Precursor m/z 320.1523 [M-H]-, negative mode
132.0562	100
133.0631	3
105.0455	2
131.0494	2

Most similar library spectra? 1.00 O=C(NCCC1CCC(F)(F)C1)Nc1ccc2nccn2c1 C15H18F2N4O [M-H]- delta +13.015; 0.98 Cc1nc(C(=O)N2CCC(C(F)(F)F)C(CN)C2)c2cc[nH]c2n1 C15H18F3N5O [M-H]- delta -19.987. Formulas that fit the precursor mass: C15H28FNOS2 (-0.2 ppm), C18H19N5O (+1.9 ppm), C7H22ClF2N9O (-2.5 ppm), C12H24ClN5O3 (+8.7 ppm); 26 CHNOPSFCl formulas within 10 ppm. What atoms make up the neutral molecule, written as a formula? C18H19N5O. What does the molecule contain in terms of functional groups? lactam, nitrile, pyridine. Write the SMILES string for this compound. c1cnccc1C1C(CNc2nc(C)ccc2C#N)CC(=O)N1C. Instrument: Bruker timsTOF Pro 2. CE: 40 eV. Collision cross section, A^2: 179.4.
